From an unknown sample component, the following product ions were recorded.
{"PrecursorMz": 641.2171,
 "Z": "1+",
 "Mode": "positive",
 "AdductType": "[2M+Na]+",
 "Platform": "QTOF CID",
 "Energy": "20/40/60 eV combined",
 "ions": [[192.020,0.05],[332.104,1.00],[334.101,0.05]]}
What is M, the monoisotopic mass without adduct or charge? 309.1132. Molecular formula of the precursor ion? C32H40Cl2N2NaO6+. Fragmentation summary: 192.020 C8H8ClNNaO+. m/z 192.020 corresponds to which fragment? C8H8ClNNaO+. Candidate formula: C16H20ClNO3. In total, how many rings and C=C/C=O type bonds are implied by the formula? 7. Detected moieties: carboxylic acid; amide; benzene ring; aryl chloride. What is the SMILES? Cc1ccc(C(=O)NC2(CC(=O)O)CCCCC2)c(Cl)c1.
